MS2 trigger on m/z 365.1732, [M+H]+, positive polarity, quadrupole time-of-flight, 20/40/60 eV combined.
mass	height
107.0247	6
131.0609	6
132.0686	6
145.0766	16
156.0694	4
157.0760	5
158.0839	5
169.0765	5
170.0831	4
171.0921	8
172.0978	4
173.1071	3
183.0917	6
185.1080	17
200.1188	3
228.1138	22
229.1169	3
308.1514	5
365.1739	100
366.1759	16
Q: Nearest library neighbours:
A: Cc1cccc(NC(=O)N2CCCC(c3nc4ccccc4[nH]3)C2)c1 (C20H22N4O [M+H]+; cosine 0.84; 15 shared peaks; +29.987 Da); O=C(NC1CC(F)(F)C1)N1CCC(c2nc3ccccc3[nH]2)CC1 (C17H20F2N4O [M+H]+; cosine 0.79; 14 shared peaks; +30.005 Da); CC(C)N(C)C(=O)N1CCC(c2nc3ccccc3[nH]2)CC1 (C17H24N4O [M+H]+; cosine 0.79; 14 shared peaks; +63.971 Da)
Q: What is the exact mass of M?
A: 364.1648
Q: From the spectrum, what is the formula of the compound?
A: C19H20N6O2
Q: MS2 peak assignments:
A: 185.1080 C12H13N2+, 171.0921 C11H11N2+, 145.0766 C9H9N2+
Q: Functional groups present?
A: nitrile; benzene ring; piperidine; imidazole; pyrimidine
Q: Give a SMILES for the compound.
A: Cn1c(N2CCCC(c3nc4ccccc4[nH]3)C2)c(C#N)c(=O)n(C)c1=O
